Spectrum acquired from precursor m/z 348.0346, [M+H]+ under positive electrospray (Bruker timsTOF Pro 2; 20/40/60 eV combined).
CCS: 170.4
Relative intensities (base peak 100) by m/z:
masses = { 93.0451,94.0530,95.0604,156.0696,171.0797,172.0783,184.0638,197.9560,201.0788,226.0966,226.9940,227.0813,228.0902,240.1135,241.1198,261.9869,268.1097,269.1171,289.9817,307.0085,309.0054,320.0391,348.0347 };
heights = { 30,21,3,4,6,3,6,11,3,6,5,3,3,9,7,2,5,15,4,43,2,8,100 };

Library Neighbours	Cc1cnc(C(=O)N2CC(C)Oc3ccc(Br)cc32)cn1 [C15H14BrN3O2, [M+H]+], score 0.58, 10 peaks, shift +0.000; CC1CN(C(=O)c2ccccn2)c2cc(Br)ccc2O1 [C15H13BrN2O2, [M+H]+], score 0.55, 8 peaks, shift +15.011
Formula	C15H14BrN3O2
Fragments	320.0391 C14H15BrN3O+, 269.1171 C15H15N3O2+, 241.1198 C14H15N3O+, 240.1135 C14H14N3O+, 226.0966 C13H12N3O+, 197.9560 C7H5BrNO+, 94.0530 C5H6N2+, 93.0451 C5H5N2+
Smiles	c1cc(C(=O)N2CC(C)Oc3ccc(Br)cc32)nc(C)n1
Name	6-bromo-2-methyl-4-(2-methylpyrimidine-4-carbonyl)-3,4-dihydro-2H-1,4-benzoxazine
